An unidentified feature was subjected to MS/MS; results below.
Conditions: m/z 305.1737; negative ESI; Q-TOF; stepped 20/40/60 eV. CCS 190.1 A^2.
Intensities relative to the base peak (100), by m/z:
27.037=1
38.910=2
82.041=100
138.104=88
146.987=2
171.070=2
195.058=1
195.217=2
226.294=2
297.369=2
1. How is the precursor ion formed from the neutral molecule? [M-H]-
2. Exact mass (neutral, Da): 306.1804
3. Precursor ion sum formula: C14H21N6O2-
4. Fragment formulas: 138.104 C7H12N3-; 82.041 C3H4N3-
5. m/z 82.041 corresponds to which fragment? C3H4N3-
6. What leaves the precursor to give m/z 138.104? C7H9N3O2
7. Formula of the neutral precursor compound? C14H22N6O2
8. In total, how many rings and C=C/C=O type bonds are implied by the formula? 7
9. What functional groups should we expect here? methoxy, urea, pyrazole
10. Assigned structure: c1(NC(=O)Nc2ccnn2CC(C)C)cnn(CCOC)c1
11. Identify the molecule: 3-[1-(2-methoxyethyl)-1H-pyrazol-4-yl]-1-[1-(2-methylpropyl)-1H-pyrazol-5-yl]urea
